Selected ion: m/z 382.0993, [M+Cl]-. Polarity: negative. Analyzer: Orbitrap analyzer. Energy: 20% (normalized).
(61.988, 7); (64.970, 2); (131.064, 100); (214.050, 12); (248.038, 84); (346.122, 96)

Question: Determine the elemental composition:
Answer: C17H21N3O3S
Question: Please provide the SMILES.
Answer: CCN=C1SC(CC(=O)Nc2ccc(C(C)=O)cc2)C(=O)N1CC
